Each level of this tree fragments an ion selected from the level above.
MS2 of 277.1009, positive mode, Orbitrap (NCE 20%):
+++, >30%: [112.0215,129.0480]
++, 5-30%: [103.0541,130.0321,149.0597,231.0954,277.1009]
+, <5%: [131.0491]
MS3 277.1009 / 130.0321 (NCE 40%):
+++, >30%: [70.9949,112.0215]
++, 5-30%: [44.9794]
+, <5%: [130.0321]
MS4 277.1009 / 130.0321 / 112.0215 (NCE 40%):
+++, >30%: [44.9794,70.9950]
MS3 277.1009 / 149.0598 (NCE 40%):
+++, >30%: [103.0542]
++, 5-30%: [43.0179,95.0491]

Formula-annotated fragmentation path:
C14H17N2O2S+, minus C5H8N2S gives C9H9O2+
Adduct	[M+H]+
Formula	C14H16N2O2S
Smiles	Cc1nc(CNC(C)(C(=O)O)c2ccccc2)cs1
